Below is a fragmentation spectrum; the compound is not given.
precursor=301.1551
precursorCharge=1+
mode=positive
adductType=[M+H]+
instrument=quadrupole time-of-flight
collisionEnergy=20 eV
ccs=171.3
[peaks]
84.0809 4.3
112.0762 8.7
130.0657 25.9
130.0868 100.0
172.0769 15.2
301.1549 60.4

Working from [M+H]+: M = 301.1551 - 1.0073 = 300.1478 Da.
With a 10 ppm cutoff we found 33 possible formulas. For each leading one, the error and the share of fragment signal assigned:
C8H22FN6O3P +1.1 ppm, 100%
C17H20N2O3 +1.4 ppm, 100%
C11H21N6O2P +4.9 ppm, 100%
C8H25N6O2PS -6.4 ppm, 100%
C10H17FN8O2 +6.6 ppm, 90%
Tie-break: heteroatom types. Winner C17H20N2O3 (+1.4 ppm, RDBE 9); runner-up C11H21N6O2P needs more element kinds.
With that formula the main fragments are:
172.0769 C11H10NO+, loss of C6H11NO2
130.0868 C6H12NO2+, loss of C11H9NO
130.0657 C9H8N+, loss of C8H13NO3
112.0762 C6H10NO+, loss of C11H11NO2
84.0809 C5H10N+, loss of C12H11NO3
Fragment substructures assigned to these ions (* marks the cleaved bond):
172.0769 *C(=O)CCc1ccc2[nH]ccc2c1
130.0868 *N1CCC(C)(C(=O)O)C1
130.0657 *Cc1ccc2[nH]ccc2c1
84.0809 *N1CCC(*)(C)C1
Identified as c1c[nH]c2ccc(CCC(=O)N3CCC(C)(C(=O)O)C3)cc12 (molecular formula C17H20N2O3).
Any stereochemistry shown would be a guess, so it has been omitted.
